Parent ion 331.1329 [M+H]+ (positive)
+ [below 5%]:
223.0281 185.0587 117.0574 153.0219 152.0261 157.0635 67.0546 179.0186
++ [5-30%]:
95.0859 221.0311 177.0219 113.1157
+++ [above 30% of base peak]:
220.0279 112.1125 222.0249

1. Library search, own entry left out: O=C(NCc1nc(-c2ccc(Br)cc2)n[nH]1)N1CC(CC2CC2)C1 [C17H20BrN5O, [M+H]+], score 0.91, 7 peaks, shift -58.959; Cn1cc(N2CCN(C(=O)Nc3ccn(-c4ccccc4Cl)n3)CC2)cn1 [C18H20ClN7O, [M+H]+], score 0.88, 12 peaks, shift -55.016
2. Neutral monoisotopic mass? 330.1247
3. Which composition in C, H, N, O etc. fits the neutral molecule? C17H19ClN4O
4. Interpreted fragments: 220.0279 C10H7ClN3O+; 112.1125 C7H14N+; 95.0859 C7H11+
5. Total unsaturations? 10
6. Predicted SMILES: C1CCC2CN(C(=O)Nc3ccn(-c4ccccc4Cl)n3)CC12
7. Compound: N-[1-(2-chlorophenyl)-1H-pyrazol-3-yl]-octahydrocyclopenta[c]pyrrole-2-carboxamide
8. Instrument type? Bruker timsTOF Pro 2
9. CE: 40 eV
10. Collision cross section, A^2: 181.7
